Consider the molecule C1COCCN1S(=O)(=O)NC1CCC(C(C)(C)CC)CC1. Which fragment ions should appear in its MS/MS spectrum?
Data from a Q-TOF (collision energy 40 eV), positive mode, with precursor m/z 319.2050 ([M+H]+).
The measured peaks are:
below 5%:
71.0860 [C5H11+] 111.1173 [C8H15+] 69.0701 [C5H9+] 95.0866 [C7H11+]
5-30%:
83.0857 [C6H11+] 167.0488 84.0446 [C4H6NO+]
above 30% of base peak:
150.0226 [C4H8NO3S+] 86.0603 [C4H8NO+] 97.1015 [C7H13+] 88.0759 [C4H10NO+]
